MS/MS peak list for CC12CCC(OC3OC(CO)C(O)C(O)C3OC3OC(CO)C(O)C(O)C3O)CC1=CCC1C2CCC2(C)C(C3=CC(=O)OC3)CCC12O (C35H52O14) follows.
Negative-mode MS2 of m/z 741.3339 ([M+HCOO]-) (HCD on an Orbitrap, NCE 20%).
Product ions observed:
> 30 % at m/z 179.0558	695.3251	221.0658	263.0761.
5–30 % at m/z 161.0454	89.0243	119.0349	101.0242.
